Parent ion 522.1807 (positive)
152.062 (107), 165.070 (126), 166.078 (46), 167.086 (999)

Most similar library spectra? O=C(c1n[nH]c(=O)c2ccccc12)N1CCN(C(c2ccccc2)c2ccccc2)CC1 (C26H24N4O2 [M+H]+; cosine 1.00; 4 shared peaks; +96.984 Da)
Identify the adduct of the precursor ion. [M+H]+
What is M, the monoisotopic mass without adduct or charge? 521.1717
Which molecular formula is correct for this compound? C28H28ClN3O5
Which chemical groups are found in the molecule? carboxylic acid, amide, tertiary amine, benzene ring, piperazine, aryl chloride
Deduced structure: Clc1ccc(NC(=O)COCC(=O)N2CCN(C(c3ccccc3)c3ccccc3)CC2)c(C(=O)O)c1
Instrument: Orbitrap ID-X
Collision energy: NCE 60
